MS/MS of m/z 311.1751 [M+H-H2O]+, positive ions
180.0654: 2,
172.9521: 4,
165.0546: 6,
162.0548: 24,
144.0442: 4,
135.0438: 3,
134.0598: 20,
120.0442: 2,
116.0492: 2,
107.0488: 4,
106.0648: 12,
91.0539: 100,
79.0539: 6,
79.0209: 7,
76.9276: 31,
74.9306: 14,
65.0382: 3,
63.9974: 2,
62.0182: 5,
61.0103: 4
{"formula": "C19H24N2O3", "groups": "amide, phenol, alcohol, secondary amine, benzene ring", "smiles": "NC(=O)c1cc(C(O)CNC(C)CCc2ccccc2)ccc1O", "name": "labetalol", "instrument": "Orbitrap ID-X", "collision_energy": "NCE 60%"}
